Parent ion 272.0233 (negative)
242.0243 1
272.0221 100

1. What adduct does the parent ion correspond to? [M-H]-
2. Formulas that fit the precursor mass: C13H8ClN3O2 (+0.3 ppm), C12H8N3O3P (+0.9 ppm), C9H6F3N5S (+3.6 ppm); 17 CHNOPSFCl formulas within 5 ppm
3. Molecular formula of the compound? C13H8ClN3O2
4. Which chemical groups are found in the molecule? nitro, benzene ring, imidazole, aryl chloride
5. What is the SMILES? O=[N+]([O-])c1ccc2nc(-c3ccc(Cl)cc3)[nH]c2c1
6. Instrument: Orbitrap ID-X
7. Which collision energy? 20% (normalized)
